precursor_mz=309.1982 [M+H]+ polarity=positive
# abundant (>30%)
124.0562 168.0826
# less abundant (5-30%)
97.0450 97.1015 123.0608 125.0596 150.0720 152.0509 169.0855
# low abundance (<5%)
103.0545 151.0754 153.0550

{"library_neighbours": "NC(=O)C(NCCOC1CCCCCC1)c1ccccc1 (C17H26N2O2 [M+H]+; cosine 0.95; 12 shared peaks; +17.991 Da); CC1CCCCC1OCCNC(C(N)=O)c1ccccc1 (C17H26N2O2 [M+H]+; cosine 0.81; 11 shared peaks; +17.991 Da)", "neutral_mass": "308.1900", "formula": "C17H25FN2O2", "groups": "amide, secondary amine, benzene ring, aryl fluoride", "name": "2-(4-fluorophenyl)-2-({2-[(2-methylcyclohexyl)oxy]ethyl}amino)acetamide", "smiles": "CC1CCCCC1OCCNC(C(N)=O)c1ccc(F)cc1", "instrument": "Bruker timsTOF Pro 2", "collision_energy": "40 eV", "ccs": "176.5"}
